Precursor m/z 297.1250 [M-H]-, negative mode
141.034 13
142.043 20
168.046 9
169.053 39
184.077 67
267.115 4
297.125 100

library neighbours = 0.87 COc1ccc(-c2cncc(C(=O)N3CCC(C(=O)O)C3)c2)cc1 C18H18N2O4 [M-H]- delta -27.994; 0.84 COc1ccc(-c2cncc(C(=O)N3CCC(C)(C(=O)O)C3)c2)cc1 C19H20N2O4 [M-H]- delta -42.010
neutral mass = 298.1317
candidate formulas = C10H24ClN4O2P (-0.9 ppm), C8H20FN6O3P (+1.4 ppm), C17H18N2O3 (+1.8 ppm), C16H23ClO3 (-4.3 ppm), C14H22N2O3S (-9.5 ppm); 34 CHNOPSFCl formulas within 10 ppm
formula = C17H18N2O3
fragments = 184.077 C12H10NO-, 169.053 C11H7NO-, 168.046 C11H6NO-
groups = amide; methoxy; benzene ring; pyridine
smiles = COc1ccc(-c2cncc(C(=O)NC3CCOC3)c2)cc1
instrument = Bruker timsTOF Pro 2
collision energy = 20/40/60 eV combined
ccs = 180.6
